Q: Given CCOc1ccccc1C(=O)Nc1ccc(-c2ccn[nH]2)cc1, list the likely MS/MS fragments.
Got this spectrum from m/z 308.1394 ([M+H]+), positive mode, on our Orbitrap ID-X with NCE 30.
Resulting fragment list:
strong (>30%): 149.059 [C9H9O2+] 121.064 [C8H9O+]
medium (5-30%): 131.049 [C9H7O+] 308.140 [C18H18N3O2+]
weak (<5%): 121.028 [C7H5O2+] 160.087 [C9H10N3+] 123.044 [C7H7O2+] 93.069 [C7H9+]
